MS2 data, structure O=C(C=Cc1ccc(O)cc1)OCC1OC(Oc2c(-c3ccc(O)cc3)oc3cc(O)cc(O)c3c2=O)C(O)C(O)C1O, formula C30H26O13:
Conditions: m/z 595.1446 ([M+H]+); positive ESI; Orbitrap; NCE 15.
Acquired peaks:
(147.044,100)  (287.055,21)  (309.097,19)
(165.055,11)  (291.087,8)
